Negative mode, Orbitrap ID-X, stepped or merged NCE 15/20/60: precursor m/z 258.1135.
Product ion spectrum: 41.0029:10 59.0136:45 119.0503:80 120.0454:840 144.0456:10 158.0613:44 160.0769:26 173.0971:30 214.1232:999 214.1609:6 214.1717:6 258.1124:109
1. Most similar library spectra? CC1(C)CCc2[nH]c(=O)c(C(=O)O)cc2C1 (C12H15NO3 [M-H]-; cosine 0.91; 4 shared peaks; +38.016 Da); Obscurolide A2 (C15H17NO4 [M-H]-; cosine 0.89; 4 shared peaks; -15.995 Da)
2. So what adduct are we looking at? [M-H]-
3. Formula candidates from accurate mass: C15H17NO3 (-0.3 ppm), C6H19FN5O3P (-0.7 ppm), C10H18ClN5O (+3.0 ppm), C12H18FNO4 (-4.7 ppm), C10H17F4NO2 (+4.8 ppm); 10 CHNOPSFCl formulas within 5 ppm
4. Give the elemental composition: C15H17NO3
5. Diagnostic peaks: 59.0136 = acetate or sugar cross-ring ion
6. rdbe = 8
7. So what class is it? Amino acids, peptides, and analogues
8. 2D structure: CC=CC=CC(CC(=O)O)Nc1ccc(C=O)cc1
